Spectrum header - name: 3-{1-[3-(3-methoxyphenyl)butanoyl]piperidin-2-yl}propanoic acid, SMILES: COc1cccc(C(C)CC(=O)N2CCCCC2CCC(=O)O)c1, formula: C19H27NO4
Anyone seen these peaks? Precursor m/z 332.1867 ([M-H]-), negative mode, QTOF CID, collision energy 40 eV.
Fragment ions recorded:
110.0980 10
138.0927 15
156.1033 100
CCS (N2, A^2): 181.4
